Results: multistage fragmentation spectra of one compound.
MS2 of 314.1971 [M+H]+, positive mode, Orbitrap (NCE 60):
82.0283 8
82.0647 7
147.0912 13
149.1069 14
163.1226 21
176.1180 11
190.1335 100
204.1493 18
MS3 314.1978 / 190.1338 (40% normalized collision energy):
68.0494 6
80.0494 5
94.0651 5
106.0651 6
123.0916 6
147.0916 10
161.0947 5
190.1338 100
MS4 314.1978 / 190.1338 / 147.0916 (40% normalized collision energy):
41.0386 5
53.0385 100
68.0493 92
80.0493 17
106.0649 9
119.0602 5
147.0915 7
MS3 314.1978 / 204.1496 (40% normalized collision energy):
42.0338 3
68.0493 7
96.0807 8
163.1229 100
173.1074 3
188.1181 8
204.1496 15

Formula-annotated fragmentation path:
C17H24N5O+, minus C6H8N2O gives C11H16N3+, minus C2H5N gives C9H11N2+
C17H24N5O+, minus C5H6N2O gives C12H18N3+
Formula: C17H23N5O
Smiles: Cc1nc(C2CC2)nc(N2CCN(Cc3cocn3)CC2)c1C
